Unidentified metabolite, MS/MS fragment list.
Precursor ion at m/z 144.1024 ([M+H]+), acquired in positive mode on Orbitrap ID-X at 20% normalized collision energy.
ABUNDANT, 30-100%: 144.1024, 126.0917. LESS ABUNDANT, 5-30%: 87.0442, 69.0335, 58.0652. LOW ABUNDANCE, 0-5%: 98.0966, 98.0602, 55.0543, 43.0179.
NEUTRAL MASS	143.0946
PRECURSOR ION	C7H14NO2+
FRAGMENTS	126.0917 C7H12NO+, 98.0966 C6H12N+, 87.0442 C4H7O2+, 69.0335 C4H5O+, 58.0652 C3H8N+
NEUTRAL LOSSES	H2O (water) to 126.0917, CH2O2 (formic acid (or H2O + CO)) to 98.0966
FORMULA	C7H13NO2
RDBE	2
GROUPS	carboxylic acid; secondary amine; pyrrolidine
SMILES	C1(C(=O)O)CCNC1CC
